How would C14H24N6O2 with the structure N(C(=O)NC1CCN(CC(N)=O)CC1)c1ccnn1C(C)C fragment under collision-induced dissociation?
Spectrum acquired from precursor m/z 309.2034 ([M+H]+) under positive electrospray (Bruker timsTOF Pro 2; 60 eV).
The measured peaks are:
High at m/z 84.0558 110.0354 139.0872.
Mid at m/z 70.0647 82.0398 84.0810 96.0453 96.0808.
Low at m/z 67.0296 97.0765 124.0753.
